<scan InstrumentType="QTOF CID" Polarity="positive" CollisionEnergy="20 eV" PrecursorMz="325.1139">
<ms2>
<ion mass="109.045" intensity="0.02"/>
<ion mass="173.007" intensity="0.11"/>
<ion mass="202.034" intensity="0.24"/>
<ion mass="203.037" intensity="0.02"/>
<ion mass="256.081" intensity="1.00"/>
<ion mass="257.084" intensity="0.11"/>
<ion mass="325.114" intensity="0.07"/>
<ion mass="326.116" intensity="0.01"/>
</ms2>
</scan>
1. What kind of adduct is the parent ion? [M+H]+
2. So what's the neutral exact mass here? 324.1056
3. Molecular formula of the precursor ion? C14H18FN4O2S+
4. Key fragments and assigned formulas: 256.081 C12H15FNO2S+, 202.034 C8H9FNO2S+, 173.007 C7H6FO2S+
5. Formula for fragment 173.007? C7H6FO2S+
6. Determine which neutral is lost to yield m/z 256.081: C2H3N3
7. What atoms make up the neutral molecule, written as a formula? C14H17FN4O2S
8. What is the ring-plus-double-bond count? 8
9. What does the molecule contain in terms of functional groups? sulfonamide, benzene ring, piperidine, aryl fluoride
10. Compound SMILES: Cc1cc(S(=O)(=O)N2CCCC(n3ccnn3)C2)ccc1F
11. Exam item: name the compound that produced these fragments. 1-(4-fluoro-3-methylbenzenesulfonyl)-3-(1H-1,2,3-triazol-1-yl)piperidine
